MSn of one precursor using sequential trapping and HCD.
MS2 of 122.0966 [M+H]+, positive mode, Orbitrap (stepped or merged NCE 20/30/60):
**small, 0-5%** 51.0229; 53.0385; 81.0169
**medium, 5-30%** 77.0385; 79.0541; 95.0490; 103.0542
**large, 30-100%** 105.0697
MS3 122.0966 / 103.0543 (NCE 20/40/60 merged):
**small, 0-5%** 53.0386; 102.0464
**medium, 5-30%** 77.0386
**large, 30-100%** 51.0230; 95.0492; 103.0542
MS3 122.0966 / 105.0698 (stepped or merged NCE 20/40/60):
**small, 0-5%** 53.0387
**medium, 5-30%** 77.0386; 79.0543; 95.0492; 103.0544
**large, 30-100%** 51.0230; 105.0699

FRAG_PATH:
C8H12N+, minus H5N gives C8H7+
C8H12N+, minus H3N gives C8H9+
So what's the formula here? C8H11N. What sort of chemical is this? Benzene and substituted derivatives / Phenethylamines. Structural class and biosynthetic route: Alkaloids / Tyrosine alkaloids / Phenylethylamines. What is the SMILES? NCCc1ccccc1. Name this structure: Phenethylamine.
